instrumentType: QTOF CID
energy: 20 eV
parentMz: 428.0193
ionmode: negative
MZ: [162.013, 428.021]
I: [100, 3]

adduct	[M-H]-
formula	C18H16BrN5OS
fragments	162.013 C7H4N3S-
smiles	c1nc(-c2ncccn2)sc1C(=O)NC1CCN(c2ccccc2Br)C1
